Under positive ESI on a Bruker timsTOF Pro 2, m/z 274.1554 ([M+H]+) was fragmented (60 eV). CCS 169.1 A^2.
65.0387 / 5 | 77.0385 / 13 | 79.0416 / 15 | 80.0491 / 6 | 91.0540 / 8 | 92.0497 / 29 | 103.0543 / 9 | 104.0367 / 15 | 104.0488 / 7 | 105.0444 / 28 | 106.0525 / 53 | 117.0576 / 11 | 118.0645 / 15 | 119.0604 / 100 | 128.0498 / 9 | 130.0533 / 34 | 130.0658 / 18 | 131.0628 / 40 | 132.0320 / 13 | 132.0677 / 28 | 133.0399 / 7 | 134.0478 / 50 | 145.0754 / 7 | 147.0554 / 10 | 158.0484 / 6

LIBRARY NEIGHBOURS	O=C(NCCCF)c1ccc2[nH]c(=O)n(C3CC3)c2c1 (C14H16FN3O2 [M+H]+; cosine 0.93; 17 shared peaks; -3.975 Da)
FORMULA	C15H19N3O2
FRAGMENTS	134.0478 C7H6N2O+, 132.0677 C8H8N2+, 130.0533 C8H6N2+, 119.0604 C7H7N2+, 106.0525 C6H6N2+
DIAGNOSTIC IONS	77.0385 = phenyl
SMILES	CC(C)CNC(=O)c1ccc2[nH]c(=O)n(C3CC3)c2c1
NAME	3-cyclopropyl-N-(2-methylpropyl)-2-oxo-2,3-dihydro-1H-1,3-benzodiazole-5-carboxamide
